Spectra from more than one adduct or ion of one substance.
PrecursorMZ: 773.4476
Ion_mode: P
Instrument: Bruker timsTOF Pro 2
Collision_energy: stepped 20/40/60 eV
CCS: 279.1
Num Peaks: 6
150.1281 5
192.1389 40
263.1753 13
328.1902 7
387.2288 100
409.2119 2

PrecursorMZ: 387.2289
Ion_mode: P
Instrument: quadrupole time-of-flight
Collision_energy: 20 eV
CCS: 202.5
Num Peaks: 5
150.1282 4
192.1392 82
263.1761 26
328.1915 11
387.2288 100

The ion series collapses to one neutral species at 386.2202 from 773.4476 as [2M+H]+; 386.2216 from 387.2289 as [M+H]+.
FORMULA: C22H30N2O4
FRAGMENTS: from the [2M+H]+ precursor, 387.2288 C22H31N2O4+; 328.1902 C20H26NO3+; 263.1753 C15H23N2O2+; 192.1389 C12H18NO+; 150.1281 C10H16N+
SMILES: COc1ccc(OCCNC(=O)C23CC4CC(CC(NC(C)=O)(C4)C2)C3)cc1
NAME: 3-acetamido-N-[2-(4-methoxyphenoxy)ethyl]adamantane-1-carboxamide
